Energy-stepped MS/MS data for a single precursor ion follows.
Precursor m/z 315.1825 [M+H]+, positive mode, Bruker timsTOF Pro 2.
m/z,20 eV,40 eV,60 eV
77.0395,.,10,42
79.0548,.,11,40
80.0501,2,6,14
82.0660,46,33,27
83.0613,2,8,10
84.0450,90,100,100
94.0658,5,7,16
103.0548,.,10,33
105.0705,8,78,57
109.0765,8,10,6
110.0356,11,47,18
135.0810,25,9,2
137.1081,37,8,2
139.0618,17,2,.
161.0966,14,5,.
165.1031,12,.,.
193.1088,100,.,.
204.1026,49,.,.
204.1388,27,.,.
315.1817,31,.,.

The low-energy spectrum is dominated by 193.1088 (C9H13N4O+), the high-energy spectrum by 84.0450 (C4H6NO+).
- Peak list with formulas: 204.1388 C13H18NO+; 204.1026 C12H14NO2+; 193.1088 C9H13N4O+; 161.0966 C11H13O+; 139.0618 C5H7N4O+; 135.0810 C9H11O+; 110.0356 C4H4N3O+; 105.0705 C8H9+
- Empirical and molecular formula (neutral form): C17H22N4O2
- Top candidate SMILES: Cn1cc(C(=O)N2CCC(Oc3c(C)cccc3C)CC2)nn1
